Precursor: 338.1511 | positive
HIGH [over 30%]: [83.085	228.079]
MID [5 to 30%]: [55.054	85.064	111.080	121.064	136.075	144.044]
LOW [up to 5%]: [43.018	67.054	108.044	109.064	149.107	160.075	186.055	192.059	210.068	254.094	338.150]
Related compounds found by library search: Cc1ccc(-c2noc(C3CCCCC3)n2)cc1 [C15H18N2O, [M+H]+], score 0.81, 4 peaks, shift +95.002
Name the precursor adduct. [M+H]+
Deduce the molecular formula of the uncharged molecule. C18H24ClNO3
What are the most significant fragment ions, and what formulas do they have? 228.079 C11H15ClNO2+, 144.044 C9H6NO+, 111.080 C7H11O+, 85.064 C5H9O+, 83.085 C6H11+
Sum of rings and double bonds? 7
Annotated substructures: amide, benzene ring, aryl chloride
Elucidated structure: O=C(Nc1cc(Cl)ccc1OCC1CCCO1)C1CCCCC1
Which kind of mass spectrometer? Orbitrap ID-X
Which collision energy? NCE 30
